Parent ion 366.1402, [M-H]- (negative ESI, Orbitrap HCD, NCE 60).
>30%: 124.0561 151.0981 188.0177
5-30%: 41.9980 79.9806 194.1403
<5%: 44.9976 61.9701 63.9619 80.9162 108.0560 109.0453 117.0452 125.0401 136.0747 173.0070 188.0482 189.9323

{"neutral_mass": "367.1478", "candidate_formulas": "C16H22FN5O2S (-0.9 ppm), C10H21F4N5O5 (-1.1 ppm), C16H19F6N3 (-2.3 ppm); 36 CHNOPSFCl formulas within 5 ppm", "formula": "C16H22FN5O2S", "precursor_ion": "C16H21FN5O2S-", "rdbe": "8", "smiles": "Cc1nc(NCCNS(=O)(=O)c2cc(F)ccc2C)cc(N(C)C)n1"}
